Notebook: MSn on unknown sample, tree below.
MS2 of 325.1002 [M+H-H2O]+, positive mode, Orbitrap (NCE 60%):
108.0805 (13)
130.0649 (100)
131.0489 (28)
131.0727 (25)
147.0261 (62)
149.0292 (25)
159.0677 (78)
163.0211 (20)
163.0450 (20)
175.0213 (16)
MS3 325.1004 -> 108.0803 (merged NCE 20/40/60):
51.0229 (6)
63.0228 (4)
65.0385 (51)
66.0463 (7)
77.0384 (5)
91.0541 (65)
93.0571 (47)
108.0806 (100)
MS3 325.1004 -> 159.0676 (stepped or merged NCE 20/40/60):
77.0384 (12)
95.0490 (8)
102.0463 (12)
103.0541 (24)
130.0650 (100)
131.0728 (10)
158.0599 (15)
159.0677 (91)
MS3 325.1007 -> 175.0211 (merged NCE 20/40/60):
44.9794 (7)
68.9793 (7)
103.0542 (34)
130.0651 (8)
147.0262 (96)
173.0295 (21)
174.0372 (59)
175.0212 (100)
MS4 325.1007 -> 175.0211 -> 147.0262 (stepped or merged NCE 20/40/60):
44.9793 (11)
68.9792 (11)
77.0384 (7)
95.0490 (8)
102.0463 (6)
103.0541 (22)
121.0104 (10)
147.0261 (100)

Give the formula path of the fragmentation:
C18H17N2O2S+ -(C11H7NO2S)-> C7H10N+
C18H17N2O2S+ -(C8H8NOS)-> C10H9NO+
C18H17N2O2S+ -(C8H10N2O)-> C10H7OS+ -(CO)-> C9H7S+
formula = C18H18N2O3S
smiles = Cc1ccccc1NC(=O)NCC(O)c1ccc(-c2ccco2)s1
